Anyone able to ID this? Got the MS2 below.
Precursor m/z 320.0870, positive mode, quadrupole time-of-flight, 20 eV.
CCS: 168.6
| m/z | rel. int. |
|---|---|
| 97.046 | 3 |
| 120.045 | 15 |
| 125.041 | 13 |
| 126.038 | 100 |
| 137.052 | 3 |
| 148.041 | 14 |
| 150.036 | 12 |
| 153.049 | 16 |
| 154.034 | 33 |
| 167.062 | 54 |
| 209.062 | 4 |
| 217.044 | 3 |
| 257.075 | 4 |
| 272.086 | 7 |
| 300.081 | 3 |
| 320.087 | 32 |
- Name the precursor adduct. [M+H]+
- Ion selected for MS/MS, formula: C15H15FN3O2S+
- Product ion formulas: 300.081 C15H14N3O2S+, 167.062 C8H8FN2O+, 125.041 C7H6FO+
- What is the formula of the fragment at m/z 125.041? C7H6FO+
- Neutral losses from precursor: FH (hydrogen fluoride) to 300.081
- Best-fit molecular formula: C15H14FN3O2S
- DBE: 10
- Which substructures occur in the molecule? benzene ring; thiazole; aryl fluoride
- Give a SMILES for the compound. CCc1nc(Cc2nc(COc3ccccc3F)no2)cs1
- Exam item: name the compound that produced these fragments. 5-[(2-ethyl-1,3-thiazol-4-yl)methyl]-3-[(2-fluorophenoxy)methyl]-1,2,4-oxadiazole
